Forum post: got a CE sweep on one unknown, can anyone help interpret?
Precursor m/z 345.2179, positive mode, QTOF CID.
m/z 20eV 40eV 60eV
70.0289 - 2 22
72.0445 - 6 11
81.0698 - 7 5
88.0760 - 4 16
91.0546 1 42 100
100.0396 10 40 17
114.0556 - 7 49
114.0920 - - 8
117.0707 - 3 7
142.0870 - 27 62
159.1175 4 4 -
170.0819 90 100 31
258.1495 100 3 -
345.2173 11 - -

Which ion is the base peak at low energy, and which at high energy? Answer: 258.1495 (C16H20NO2+) and 91.0546 (C7H7+), respectively.
Question: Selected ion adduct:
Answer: [M+H]+
Question: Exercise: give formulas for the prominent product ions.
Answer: 258.1495 C16H20NO2+; 170.0819 C8H12NO3+; 142.0870 C7H12NO2+; 114.0556 C5H8NO2+; 100.0396 C4H6NO2+; 91.0546 C7H7+; 88.0760 C4H10NO+; 72.0445 C3H6NO+
Question: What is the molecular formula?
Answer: C20H28N2O3
Question: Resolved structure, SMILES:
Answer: O=C(CCC(=O)N1CCOCC1)NC1CCCC1Cc1ccccc1
